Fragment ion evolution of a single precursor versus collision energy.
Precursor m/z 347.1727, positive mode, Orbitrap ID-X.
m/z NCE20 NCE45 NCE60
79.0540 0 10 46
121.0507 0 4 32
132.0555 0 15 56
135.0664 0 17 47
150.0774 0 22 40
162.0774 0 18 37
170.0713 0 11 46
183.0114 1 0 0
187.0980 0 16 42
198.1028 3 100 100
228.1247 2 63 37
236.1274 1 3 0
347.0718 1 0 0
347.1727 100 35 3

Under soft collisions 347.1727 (C18H19N8+) leads; under hard collisions 198.1028 (C12H12N3+) leads.
Selected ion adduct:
[M+H]+
So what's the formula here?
C18H18N8
In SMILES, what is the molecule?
Cc1nnc2c(N3CCC4CN(c5ccc(C#N)cn5)CC43)nccn12
